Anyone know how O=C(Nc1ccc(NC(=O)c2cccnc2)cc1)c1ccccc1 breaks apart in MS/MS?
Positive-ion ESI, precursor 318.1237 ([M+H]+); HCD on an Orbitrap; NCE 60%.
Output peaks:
105.0330 (int. 100) <C7H5O+>; 95.0487 (int. 21); 106.0283 (int. 16) <C6H4NO+>; 77.0382 (int. 11) <C6H5+>; 78.0334 (int. 6) <C5H4N+>; 196.0753 (int. 4) <C13H10NO+>; 300.1131 (int. 4) <C19H14N3O+>; 80.0490 (int. 3) <C5H6N+>; 65.0382 (int. 3); 197.0705 (int. 3) <C12H9N2O+>; 53.0383 (int. 3)
